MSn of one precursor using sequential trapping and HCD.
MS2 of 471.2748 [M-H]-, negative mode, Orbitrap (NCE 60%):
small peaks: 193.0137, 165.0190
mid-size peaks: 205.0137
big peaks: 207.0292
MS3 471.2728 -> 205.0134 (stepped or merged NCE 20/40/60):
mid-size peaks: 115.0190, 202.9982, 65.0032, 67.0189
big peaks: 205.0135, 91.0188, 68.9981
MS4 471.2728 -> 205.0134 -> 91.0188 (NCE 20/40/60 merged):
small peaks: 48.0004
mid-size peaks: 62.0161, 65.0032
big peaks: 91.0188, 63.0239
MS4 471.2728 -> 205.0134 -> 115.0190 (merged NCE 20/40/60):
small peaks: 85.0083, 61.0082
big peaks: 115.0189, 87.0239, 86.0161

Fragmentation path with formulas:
C28H39O6- -(C18H34O)-> C10H5O5-
What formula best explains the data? C28H40O6
Chemical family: Lipids and lipid-like molecules > Prenol lipids > Sesquiterpenoids
What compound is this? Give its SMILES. CC(C)CC(c1c(O)c(C=O)c(O)c(C=O)c1O)C1(C)CCC2C1C1C(CCC2(C)O)C1(C)C
Predominant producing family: Myrtaceae
